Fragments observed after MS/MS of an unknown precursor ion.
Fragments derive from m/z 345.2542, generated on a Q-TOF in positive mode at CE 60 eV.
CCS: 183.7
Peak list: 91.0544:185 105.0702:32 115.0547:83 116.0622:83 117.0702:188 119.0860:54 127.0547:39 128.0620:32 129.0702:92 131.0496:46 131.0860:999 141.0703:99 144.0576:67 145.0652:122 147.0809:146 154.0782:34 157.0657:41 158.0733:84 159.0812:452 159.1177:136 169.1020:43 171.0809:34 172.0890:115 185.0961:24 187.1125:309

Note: [M+H]+ assumed; M = 345.2542 - 1.0073 = 344.2469 Da.
With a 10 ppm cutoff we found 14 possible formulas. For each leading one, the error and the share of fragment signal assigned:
C21H32N2O2 +1.6 ppm, 98%
C16H33ClN6 +4.1 ppm, 30%
C17H28N8 +9.4 ppm, 58%
Annotation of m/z 159.0812 as C11H11O+ requires C21H32N2O2; C17H28N8 cannot supply it.
Fragment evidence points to C21H32N2O2; deviation +1.6 ppm, 7 rings plus double bonds.
Formulas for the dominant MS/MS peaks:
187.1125 C13H15O+, loss of C8H18N2O
159.1177 C12H15+, loss of C9H18N2O2
159.0812 C11H11O+, loss of C10H22N2O
147.0809 C10H11O+, loss of C11H22N2O
131.0860 C10H11+, loss of C11H22N2O2
117.0702 C9H9+, loss of C12H24N2O2
91.0544 C7H7+, loss of C14H26N2O2; benzyl/tropylium
Fragment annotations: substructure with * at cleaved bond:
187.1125 *C1CCCOc2cc3c(cc21)CCC3
159.0812 *CCOc1cc2c(cc1*)CCC2
147.0809 *COc1cc2c(cc1*)CCC2
117.0702 *c1cc2c(cc1*)CCC2
Note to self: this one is CN(C)C1(CNC2CCCOc3cc4c(cc32)CCC4)CCOCC1, C21H32N2O2.
